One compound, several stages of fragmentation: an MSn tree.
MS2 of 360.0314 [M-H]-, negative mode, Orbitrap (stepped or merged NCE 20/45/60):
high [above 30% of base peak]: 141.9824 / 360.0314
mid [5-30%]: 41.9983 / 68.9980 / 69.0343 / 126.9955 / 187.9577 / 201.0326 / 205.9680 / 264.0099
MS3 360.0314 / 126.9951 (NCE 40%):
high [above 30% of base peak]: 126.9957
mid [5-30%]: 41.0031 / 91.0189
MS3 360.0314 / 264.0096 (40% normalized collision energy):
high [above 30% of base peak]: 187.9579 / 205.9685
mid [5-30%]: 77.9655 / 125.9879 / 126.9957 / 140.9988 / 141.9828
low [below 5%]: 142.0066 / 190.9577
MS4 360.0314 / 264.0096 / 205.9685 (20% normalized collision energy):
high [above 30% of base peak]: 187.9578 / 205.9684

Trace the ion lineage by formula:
C14H15ClNO6S-, minus C8H11NO5S gives C6H4ClO-
C14H15ClNO6S-, minus C5H4O2 gives C9H11ClNO4S-, minus C3H6O gives C6H5ClNO3S-
- Suggest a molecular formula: C14H16ClNO6S
- Structure, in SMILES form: COCCOc1ccc(Cl)cc1S(=O)(=O)NC(=O)C1=COCC1
